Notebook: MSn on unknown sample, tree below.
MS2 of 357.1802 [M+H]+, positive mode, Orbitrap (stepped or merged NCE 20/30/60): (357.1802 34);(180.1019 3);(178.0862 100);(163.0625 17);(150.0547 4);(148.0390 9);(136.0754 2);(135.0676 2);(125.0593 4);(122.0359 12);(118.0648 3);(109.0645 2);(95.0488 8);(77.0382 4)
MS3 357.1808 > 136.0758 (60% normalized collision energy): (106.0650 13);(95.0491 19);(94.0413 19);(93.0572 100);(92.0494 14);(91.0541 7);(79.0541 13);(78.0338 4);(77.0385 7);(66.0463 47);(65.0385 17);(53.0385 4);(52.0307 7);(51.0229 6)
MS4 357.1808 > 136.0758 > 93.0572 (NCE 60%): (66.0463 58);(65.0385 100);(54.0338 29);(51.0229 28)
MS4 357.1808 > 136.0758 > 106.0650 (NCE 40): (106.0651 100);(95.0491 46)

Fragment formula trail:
C20H25N2O4+ -(C12H15NO3)-> C8H10NO+ -(C2H3O)-> C6H7N+
C20H25N2O4+ -(C12H15NO3)-> C8H10NO+ -(CH2O)-> C7H8N+
Question: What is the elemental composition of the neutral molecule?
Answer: C20H24N2O4
Question: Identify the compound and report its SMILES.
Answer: COc1cc(OC)ccc1C(C)=NN=C(C)c1ccc(OC)cc1OC
Question: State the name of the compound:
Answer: 1-(2,4-dimethoxyphenyl)ethanone [1-(2,4-dimethoxyphenyl)ethylidene]hydrazone
